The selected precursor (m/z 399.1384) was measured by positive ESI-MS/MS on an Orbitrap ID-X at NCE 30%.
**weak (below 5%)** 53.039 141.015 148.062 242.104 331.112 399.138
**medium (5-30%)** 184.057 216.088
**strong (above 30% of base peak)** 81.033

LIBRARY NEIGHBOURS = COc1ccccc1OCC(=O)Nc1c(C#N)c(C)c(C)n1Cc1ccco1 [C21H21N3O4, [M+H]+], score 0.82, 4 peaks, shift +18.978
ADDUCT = [M+H]+
FORMULA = C19H16F2N6O2
GROUPS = amide, benzene ring, furan, pyrazole, pyrimidine, aryl fluoride
SMILES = O=C(NCCn1ncc2c(NCc3ccco3)ncnc21)c1ccc(F)cc1F
